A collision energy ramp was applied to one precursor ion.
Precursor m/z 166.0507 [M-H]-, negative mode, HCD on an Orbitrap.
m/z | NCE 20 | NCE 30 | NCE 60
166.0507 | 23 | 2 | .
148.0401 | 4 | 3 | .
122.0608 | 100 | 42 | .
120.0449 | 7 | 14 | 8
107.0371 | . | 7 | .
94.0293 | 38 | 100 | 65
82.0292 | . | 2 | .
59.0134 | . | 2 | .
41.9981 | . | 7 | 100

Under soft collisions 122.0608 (C7H8NO-) leads; under hard collisions 41.9981 (CNO-) leads.
{"fragments": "122.0608 C7H8NO-, 120.0449 C7H6NO-, 94.0293 C5H4NO-, 41.9981 CNO-", "formula": "C8H9NO3", "smiles": "O=C(O)CCc1ccc(=O)[nH]c1"}
